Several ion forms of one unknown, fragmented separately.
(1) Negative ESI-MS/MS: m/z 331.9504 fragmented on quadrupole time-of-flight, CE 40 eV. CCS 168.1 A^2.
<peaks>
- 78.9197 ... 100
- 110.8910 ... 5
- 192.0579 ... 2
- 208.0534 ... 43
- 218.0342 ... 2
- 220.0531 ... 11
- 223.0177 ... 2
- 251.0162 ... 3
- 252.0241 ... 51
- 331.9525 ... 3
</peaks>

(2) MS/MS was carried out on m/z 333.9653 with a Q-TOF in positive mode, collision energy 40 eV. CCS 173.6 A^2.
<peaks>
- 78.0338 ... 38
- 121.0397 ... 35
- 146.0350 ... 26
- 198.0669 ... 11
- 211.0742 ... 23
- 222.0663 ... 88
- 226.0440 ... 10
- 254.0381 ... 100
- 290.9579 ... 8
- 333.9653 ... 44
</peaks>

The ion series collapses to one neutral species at 332.9577 from 331.9504 as [M-H]-, 332.9580 from 333.9653 as [M+H]+.
Formula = C13H8BrN3OS
Fragments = from the [M+H]+ precursor, 254.0381 C13H8N3OS+; 226.0440 C12H8N3S+; 146.0350 C7H4N3O+
Name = 2-[2-(4-bromothiophen-2-yl)ethenyl]-3H,4H-pyrido[3,4-d]pyrimidin-4-one
Smiles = O=c1[nH]c(C=Cc2cc(Br)cs2)nc2cnccc12
